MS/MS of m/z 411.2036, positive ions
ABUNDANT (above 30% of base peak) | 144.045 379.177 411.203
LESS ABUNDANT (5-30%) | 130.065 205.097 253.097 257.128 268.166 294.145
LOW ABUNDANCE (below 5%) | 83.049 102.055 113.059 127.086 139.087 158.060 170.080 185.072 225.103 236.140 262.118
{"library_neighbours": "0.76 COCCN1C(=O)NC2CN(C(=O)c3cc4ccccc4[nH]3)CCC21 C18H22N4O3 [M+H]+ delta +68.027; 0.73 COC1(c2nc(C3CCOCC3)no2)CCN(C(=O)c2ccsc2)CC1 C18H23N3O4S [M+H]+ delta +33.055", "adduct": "[M+H]+", "neutral_mass": "410.1954", "formula": "C22H26N4O4", "neutral_losses": "CH4O (methanol) to 379.177", "rdbe": "12", "smiles": "COC1(c2nc(C3CCOCC3)no2)CCN(C(=O)c2cc3ccccc3[nH]2)CC1", "instrument": "Bruker timsTOF Pro 2", "collision_energy": "20 eV", "ccs": "188.6"}
